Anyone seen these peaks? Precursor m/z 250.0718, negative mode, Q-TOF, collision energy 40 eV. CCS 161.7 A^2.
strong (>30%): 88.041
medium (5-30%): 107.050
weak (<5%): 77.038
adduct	[M-H]-
formula	C12H13NO5
groups	carboxylic acid; amide; benzene ring
name	3-[2-(1,3-dioxaindan-5-yl)acetamido]propanoic acid
smiles	O=C(O)CCNC(=O)Cc1ccc2c(c1)OCO2
